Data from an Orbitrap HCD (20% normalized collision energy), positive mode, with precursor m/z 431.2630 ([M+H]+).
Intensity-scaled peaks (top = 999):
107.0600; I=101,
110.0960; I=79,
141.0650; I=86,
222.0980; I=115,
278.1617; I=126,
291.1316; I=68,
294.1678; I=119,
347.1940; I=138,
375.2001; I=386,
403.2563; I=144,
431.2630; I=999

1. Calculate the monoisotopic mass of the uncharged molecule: 430.2553
2. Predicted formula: C19H30N10O2
3. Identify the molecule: BTTAA
4. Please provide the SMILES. CC(C)(C)n1cc(CN(Cc2cn(CC(=O)O)nn2)Cc2cn(C(C)(C)C)nn2)nn1
